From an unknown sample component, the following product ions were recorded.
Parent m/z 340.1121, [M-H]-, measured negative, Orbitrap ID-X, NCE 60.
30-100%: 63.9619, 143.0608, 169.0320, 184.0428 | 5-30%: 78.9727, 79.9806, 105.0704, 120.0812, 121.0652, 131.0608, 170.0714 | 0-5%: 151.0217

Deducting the [M-H]- adduct from the precursor gives 340.1121 + 1.0073 = 341.1194 Da.
There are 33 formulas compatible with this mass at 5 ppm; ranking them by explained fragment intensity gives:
C18H19N3O2S -1.2 ppm, 100%
C15H20FN3O3S -4.6 ppm, 100%
C10H15N9O5 -0.7 ppm, 77%
Tied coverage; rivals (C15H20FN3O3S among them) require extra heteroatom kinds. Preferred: C18H19N3O2S, -1.2 ppm, RDBE 11.
Main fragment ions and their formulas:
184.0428 C8H10NO2S-, loss of C10H8N2
170.0714 C10H8N3-, loss of C8H10O2S
169.0320 C8H9O2S-, loss of C10H9N3
143.0608 C9H7N2-, loss of C9H11NO2S
131.0608 C8H7N2-, loss of C10H11NO2S
105.0704 C8H9-, loss of C10H9N3O2S
79.9806 H2NO2S-, loss of C18H16N2
78.9727 HNO2S-, loss of C18H17N2
63.9619 O2S-, loss of C18H18N3
Proposed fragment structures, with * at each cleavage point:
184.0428 *N(*)S(=O)(=O)c1cc(C)ccc1C
170.0714 *N1CC(c2nc3ccccc3[nH]2)C1
169.0320 *S(=O)(=O)c1cc(C)ccc1C
131.0608 *C(*)c1nc2ccccc2[nH]1
The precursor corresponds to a C18H19N3O2S species with structure c1ccc2nc(C3CN(S(=O)(=O)c4cc(C)ccc4C)C3)[nH]c2c1.
